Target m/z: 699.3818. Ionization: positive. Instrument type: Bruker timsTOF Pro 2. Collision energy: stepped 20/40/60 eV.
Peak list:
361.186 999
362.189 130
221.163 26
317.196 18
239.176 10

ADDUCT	[2M+Na]+
FORMULA	C16H26N4O4
SMILES	C(C1COC2(CCCC2)CN1C(=O)Cn1nc(C)oc1=O)N(C)C
